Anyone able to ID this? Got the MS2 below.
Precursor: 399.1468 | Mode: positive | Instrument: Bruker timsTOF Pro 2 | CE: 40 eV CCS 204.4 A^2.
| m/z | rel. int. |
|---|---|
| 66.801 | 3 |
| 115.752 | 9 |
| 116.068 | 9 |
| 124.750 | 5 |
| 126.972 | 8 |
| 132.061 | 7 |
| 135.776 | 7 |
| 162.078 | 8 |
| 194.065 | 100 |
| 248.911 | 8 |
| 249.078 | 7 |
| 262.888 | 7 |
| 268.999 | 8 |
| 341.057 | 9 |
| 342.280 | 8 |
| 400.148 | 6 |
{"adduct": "[M+Na]+", "neutral_mass": "376.1569", "precursor_ion": "C18H24N4NaO3S+", "fragments": "194.065 C10H12NOS+", "formula": "C18H24N4O3S", "rdbe": "9", "groups": "amide; methoxy; pyrrolidine; thiazole", "smiles": "COC1CC(c2nnc(C)o2)N(C(=O)c2sc(C3CCCC3)nc2C)C1"}
